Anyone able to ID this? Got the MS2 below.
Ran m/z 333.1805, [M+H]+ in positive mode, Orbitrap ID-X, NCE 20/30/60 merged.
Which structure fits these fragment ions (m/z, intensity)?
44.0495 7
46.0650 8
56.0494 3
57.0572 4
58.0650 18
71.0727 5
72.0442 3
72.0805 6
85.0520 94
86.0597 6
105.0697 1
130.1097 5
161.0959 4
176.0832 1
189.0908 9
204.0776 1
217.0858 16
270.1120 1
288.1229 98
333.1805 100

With [M+H]+ as the ion type, we get M = 333.1805 - 1.0073 = 332.1732.
20 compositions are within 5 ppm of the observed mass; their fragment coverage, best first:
C18H24N2O4 -1.2 ppm, 100%
C9H26FN6O4P -1.5 ppm, 99%
C16H26F2N2OS -0.5 ppm, 96%
C11H24N8O2S -3.2 ppm, 91%
C11H21FN8O3 +3.5 ppm, 66%
Taking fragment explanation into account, C18H24N2O4 ranks highest (-1.2 ppm; RDBE 8).
Explaining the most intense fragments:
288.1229 C16H18NO4+, loss of dimethylamine or ethylamine (C2H7N)
217.0858 C13H13O3+, loss of C5H12N2O
189.0908 C12H13O2+, loss of C6H12N2O2
85.0520 C4H7NO+, loss of C14H18NO3
58.0650 C3H8N+, loss of C15H17NO4; dimethyliminium
Annotation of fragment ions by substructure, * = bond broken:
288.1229 *CCNC(=O)COc1ccc2c(C)c(C)c(=O)oc2c1C
217.0858 *COc1ccc2c(C)c(C)c(=O)oc2c1C
189.0908 *c1ccc2c(C)c(C)c(=O)oc2c1C
85.0520 *CCNC(=O)C*
Formula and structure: C18H24N2O4; Cc1c(C)c2ccc(OCC(=O)NCCN(C)C)c(C)c2oc1=O
